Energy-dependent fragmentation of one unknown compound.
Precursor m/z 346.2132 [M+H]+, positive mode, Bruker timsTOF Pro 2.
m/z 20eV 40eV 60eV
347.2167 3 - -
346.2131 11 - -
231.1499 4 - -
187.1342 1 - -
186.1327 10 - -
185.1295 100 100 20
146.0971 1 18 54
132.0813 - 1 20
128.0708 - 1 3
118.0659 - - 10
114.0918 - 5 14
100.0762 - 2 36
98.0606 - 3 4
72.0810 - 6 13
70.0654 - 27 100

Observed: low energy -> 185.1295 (C9H17N2O2+) base peak; high energy -> 70.0654 (C4H8N+) base peak.
{"fragments": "185.1295 C9H17N2O2+, 146.0971 C10H12N+, 132.0813 C9H10N+, 118.0659 C8H8N+, 114.0918 C6H12NO+, 100.0762 C5H10NO+, 72.0810 C4H10N+, 70.0654 C4H8N+", "formula": "C19H27N3O3", "smiles": "CC(C(=O)N1CCCc2ccccc21)N(C)CC(=O)N1CCOCC1"}
